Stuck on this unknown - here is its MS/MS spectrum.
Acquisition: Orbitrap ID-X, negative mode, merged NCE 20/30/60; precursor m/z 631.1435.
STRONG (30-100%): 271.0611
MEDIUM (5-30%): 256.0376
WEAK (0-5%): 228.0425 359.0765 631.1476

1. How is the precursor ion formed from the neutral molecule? [M+Cl]-
2. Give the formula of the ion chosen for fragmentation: C27H32ClO15-
3. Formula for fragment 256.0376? C14H8O5-
4. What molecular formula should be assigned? C27H32O15
5. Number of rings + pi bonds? 12
6. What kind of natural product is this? Polyketides > Xanthones
7. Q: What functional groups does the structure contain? phenol; alcohol; methoxy; glycoside; benzene ring
8. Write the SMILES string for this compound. OC1C(Oc2cc(OC)cc3cc(O)c4c(=O)cc(C)oc4c23)OC(COC2OC(CO)C(O)C(O)C2O)C(O)C1O
9. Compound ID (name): Isorubrofusarin-6-O-|A-gentiobioside
10. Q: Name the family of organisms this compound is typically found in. Fabaceae
